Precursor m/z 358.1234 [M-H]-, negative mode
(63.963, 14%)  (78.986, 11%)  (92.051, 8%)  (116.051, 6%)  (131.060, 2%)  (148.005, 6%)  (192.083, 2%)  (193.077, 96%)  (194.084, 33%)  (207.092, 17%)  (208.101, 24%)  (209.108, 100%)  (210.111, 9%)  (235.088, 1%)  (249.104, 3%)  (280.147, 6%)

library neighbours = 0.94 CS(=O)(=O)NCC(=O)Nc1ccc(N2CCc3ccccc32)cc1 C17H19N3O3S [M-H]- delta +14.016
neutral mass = 359.1304
formula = C18H21N3O3S
smiles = CN(CC(=O)Nc1ccc(N2CCc3ccccc32)cc1)S(C)(=O)=O
name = N-[4-(2,3-dihydro-1H-indol-1-yl)phenyl]-2-(N-methylmethanesulfonamido)acetamide
instrument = Bruker timsTOF Pro 2
collision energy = 60 eV
ccs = 194.7
